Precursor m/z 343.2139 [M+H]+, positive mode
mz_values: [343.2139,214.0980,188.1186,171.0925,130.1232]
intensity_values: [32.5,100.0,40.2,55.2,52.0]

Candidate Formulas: C17H31N2O3P (-1.8 ppm), C19H26N4O2 (+3.1 ppm), C15H31FO7 (+3.6 ppm), C13H31ClN4O4 (+9.5 ppm); 32 CHNOPSFCl formulas within 10 ppm
Formula: C19H26N4O2
Fragments: 214.0980 C12H12N3O+; 171.0925 C11H11N2+; 130.1232 C7H16NO+
Name: 3-{[2-(3-methyl-1H-pyrazol-1-yl)phenyl]methyl}-1-[2-(oxan-2-yl)ethyl]urea
Smiles: Cc1ccn(-c2ccccc2CNC(=O)NCCC2CCCCO2)n1
Instrument: Bruker timsTOF Pro 2
Collision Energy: 20 eV
Ccs: 183.1
